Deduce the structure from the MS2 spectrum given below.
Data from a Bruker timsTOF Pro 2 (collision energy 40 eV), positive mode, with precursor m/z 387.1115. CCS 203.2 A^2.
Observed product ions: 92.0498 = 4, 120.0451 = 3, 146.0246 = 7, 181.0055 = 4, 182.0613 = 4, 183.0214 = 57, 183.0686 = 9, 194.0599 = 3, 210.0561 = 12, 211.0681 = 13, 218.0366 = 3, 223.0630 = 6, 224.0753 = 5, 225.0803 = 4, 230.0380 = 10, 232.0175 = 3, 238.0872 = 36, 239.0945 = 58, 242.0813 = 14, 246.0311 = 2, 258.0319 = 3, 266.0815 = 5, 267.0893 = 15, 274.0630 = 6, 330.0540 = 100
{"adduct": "[M+H]+", "neutral_mass": "386.1033", "precursor_ion": "C20H20ClN2O4+", "fragments": "330.0540 C17H13ClNO4+, 274.0630 C15H13ClNO2+, 266.0815 C16H12NO3+, 238.0872 C15H12NO2+, 230.0380 C13H9ClNO+, 183.0214 C9H8ClO2+, 181.0055 C9H6ClO2+, 146.0246 C8H4NO2+", "formula": "C20H19ClN2O4", "rdbe": "12", "groups": "amide; benzene ring; aryl chloride", "smiles": "O=C(Cc1cc(Cl)c2c(c1)OCCO2)Nc1cccc(C(=O)NC2CC2)c1"}
